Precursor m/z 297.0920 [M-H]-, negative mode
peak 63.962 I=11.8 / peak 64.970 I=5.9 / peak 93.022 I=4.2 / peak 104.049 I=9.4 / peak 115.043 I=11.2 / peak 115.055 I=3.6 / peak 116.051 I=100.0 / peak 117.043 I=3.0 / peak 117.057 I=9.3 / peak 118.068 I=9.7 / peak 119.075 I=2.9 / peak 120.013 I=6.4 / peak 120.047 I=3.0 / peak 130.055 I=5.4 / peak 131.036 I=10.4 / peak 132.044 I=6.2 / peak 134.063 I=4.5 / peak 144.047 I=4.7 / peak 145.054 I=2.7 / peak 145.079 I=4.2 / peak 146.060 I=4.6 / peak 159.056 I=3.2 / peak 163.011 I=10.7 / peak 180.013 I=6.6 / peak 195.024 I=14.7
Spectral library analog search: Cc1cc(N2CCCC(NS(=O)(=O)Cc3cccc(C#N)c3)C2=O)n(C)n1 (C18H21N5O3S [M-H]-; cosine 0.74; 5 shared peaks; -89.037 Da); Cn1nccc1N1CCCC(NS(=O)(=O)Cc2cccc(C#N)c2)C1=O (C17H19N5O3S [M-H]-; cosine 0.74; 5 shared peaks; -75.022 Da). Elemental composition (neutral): C13H18N2O4S. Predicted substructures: ester; methoxy; aniline nitrogen; sulfonamide; benzene ring. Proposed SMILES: COC(=O)CNc1cccc(S(=O)(=O)NC2CC2)c1C. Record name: methyl 2-{[3-(cyclopropylsulfamoyl)-2-methylphenyl]amino}acetate. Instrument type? Bruker timsTOF Pro 2. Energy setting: 60 eV.
